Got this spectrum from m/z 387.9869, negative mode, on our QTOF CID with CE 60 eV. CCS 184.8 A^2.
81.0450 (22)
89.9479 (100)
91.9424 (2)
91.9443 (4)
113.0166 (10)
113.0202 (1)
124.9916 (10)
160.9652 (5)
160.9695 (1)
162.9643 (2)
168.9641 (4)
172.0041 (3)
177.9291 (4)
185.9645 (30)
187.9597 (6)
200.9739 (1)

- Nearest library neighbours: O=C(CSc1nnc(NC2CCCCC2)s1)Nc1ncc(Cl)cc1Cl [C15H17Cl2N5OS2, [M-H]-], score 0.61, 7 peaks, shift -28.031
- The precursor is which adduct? [M-H]-
- Candidate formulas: C13H13Cl2N5OS2 (+0.8 ppm), C10H8ClN7O6S (-0.9 ppm), C11H6ClF6N5S (+1.3 ppm), C12H12N3O6PS2 (+9.4 ppm); 181 CHNOPSFCl formulas within 10 ppm
- Which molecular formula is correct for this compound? C13H13Cl2N5OS2
- What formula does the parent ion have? C13H12Cl2N5OS2-
- Annotate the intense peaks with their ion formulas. 124.9916 C5H2ClN2-
- Compound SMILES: CC(Sc1nnc(NC2CC2)s1)C(=O)Nc1ncc(Cl)cc1Cl
